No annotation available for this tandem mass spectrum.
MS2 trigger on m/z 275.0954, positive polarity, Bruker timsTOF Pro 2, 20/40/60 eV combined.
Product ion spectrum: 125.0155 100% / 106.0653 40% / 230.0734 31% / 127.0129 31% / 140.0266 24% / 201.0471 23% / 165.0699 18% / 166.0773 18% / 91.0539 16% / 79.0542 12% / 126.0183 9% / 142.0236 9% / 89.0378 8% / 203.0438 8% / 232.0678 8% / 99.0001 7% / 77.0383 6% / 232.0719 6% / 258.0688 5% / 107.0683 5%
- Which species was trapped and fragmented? [M+H]+
- Peak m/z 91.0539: C7H7+
- Neutral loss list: CH3NO (formamide (or NH3 + CO)) to 230.0734
- What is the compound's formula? C15H15ClN2O
- Deduced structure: NC(C(=O)NCc1ccc(Cl)cc1)c1ccccc1
